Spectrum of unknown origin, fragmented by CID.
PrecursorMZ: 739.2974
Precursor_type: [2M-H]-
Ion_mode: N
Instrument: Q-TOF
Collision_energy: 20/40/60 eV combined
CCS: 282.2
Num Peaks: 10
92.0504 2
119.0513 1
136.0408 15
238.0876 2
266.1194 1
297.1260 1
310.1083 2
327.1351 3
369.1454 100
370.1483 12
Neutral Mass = 370.1529
Precursor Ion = C40H43N4O10-
Formula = C20H22N2O5
Rdbe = 11
Groups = carboxylic acid; amide; benzene ring
Smiles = CCOc1ccccc1C(CC(=O)Nc1ccc(C(=O)O)cc1)NC(C)=O
Name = 4-[3-acetamido-3-(2-ethoxyphenyl)propanamido]benzoic acid
